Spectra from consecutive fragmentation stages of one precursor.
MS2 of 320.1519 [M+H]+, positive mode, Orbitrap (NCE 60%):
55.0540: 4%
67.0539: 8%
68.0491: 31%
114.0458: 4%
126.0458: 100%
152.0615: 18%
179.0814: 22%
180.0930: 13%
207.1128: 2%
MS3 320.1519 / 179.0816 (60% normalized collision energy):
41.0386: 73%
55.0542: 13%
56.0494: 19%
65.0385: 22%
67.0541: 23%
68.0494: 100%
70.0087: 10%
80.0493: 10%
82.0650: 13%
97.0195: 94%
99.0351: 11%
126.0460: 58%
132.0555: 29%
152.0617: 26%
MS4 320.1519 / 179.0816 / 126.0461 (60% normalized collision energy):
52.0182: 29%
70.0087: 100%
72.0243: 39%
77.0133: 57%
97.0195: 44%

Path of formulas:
C15H19FN5O2+, minus C6H8FN3 gives C9H11N2O2+
What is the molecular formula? C15H18FN5O2. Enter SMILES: C1CC(N2CC(=O)N(C3CC3)C2=O)CCN1c1ncncc1F.
